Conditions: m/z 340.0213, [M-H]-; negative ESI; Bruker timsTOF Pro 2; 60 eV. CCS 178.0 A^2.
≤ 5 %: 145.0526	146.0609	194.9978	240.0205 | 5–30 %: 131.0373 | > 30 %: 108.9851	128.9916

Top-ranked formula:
C15H13ClFNO3S
Compound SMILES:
c1(F)cc(Cl)ccc1C(=O)Nc1cccc(CS(C)(=O)=O)c1
